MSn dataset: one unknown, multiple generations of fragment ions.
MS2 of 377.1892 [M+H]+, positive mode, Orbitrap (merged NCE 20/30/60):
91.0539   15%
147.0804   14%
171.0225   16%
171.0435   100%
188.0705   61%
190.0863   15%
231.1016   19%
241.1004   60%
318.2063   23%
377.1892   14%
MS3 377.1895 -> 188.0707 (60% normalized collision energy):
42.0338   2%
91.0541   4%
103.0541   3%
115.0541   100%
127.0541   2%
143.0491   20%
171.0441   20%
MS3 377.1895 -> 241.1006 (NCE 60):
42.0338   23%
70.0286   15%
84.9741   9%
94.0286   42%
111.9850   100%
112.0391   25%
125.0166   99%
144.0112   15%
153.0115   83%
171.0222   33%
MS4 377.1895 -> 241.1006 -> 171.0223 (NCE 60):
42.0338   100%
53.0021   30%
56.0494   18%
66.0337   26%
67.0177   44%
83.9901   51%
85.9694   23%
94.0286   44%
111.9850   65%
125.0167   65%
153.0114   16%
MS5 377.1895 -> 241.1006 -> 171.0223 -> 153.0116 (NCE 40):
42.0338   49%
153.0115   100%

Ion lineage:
C20H29N2O3S+ -(C9H12O)-> C11H17N2O2S+ -(C5H10)-> C6H7N2O2S+ -(H2O)-> C6H5N2OS+
Molecular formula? C20H28N2O3S. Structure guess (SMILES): CCCCCOC(=O)C1=C(C)NC(=S)NC1c1ccccc1OCCC.
